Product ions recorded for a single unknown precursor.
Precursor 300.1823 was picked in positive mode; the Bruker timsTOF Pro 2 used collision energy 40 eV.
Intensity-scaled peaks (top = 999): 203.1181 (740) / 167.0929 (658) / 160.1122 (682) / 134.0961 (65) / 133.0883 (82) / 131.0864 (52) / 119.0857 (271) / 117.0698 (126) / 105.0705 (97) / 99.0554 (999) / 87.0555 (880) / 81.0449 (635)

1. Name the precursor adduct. [M+H]+
2. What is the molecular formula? C16H21N5O
3. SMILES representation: O=C(NCCN1CCc2ccccc2C1)NCc1cc[nH]n1
